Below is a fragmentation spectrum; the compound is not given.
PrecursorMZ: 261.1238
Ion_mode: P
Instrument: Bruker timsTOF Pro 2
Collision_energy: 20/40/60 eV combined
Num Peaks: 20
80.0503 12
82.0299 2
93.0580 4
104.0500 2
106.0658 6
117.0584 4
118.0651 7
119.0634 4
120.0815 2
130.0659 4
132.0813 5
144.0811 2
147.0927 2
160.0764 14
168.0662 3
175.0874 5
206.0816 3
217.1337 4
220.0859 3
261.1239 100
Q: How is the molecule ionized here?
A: [M+H]+
Q: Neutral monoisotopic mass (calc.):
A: 260.1161
Q: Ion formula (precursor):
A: C14H17N2O3+
Q: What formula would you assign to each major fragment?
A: 160.0764 C10H10NO+; 132.0813 C9H10N+; 118.0651 C8H8N+; 106.0658 C7H8N+; 80.0503 C5H6N+
Q: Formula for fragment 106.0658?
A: C7H8N+
Q: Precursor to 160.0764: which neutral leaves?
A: C4H7NO2
Q: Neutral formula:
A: C14H16N2O3
Q: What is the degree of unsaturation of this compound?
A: 8
Q: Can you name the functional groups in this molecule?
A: carboxylic acid, lactam, pyridine
Q: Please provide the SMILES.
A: O=C(O)C1CCC(=O)N(C2CC2)C1c1ccncc1
